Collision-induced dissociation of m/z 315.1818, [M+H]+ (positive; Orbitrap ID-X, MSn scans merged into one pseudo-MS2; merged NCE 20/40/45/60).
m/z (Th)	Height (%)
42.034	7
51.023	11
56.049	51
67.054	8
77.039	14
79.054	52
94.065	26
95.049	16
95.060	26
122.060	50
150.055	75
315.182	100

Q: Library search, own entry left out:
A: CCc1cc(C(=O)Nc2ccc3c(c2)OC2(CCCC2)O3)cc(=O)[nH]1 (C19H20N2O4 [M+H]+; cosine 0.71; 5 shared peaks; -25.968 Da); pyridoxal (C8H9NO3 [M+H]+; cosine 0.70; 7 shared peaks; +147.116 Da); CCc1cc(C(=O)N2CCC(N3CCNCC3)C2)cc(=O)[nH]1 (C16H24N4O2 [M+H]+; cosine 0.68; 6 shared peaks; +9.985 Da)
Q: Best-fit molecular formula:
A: C17H22N4O2
Q: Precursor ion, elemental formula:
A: C17H23N4O2+
Q: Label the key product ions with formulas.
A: 150.055 C8H8NO2+; 122.060 C7H8NO+; 95.060 C5H7N2+; 95.049 C6H7O+; 94.065 C6H8N+; 67.054 C5H7+; 56.049 C3H6N+; 51.023 C4H3+
Q: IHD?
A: 9
Q: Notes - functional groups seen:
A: amide; pyridine; pyrrolidine; pyrazole
Q: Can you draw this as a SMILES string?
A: CCc1cc(C(=O)N2CCC(Cc3cnn(C)c3)C2)cc(=O)[nH]1
